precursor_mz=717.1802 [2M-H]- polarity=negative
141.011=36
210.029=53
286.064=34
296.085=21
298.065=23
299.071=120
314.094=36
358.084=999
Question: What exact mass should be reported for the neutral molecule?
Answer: 359.0924
Question: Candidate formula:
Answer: C19H18ClNO4
Question: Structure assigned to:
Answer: (5S)-1-(4-chloro-3-methoxybenzoyl)-5-phenylpyrrolidine-2-carboxylic acid
Question: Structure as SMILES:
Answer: COc1cc(C(=O)N2C(C(=O)O)CCC2c2ccccc2)ccc1Cl
Question: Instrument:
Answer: Bruker timsTOF Pro 2
Question: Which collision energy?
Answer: 40 eV
Question: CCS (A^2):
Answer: 259.9
